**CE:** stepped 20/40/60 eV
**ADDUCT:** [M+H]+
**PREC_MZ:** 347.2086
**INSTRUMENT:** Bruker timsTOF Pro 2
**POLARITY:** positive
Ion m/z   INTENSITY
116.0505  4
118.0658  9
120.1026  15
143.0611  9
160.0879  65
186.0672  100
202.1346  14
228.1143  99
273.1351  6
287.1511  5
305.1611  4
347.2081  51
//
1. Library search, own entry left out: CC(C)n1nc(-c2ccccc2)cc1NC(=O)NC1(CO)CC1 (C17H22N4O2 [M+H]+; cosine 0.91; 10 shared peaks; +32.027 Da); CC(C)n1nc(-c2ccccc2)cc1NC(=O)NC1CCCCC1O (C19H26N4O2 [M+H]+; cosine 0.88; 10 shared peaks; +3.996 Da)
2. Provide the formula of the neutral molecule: C18H26N4O3
3. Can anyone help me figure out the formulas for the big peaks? 287.1511 C15H19N4O2+; 273.1351 C14H17N4O2+; 228.1143 C13H14N3O+; 202.1346 C12H16N3+; 186.0672 C10H8N3O+; 160.0879 C9H10N3+; 143.0611 C9H7N2+; 120.1026 C5H14NO2+
4. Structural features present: alcohol, methoxy, urea, benzene ring, pyrazole
5. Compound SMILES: COCCC(CO)NC(=O)Nc1cc(-c2ccccc2)nn1C(C)C
6. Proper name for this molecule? 3-(1-hydroxy-4-methoxybutan-2-yl)-1-[3-phenyl-1-(propan-2-yl)-1H-pyrazol-5-yl]urea
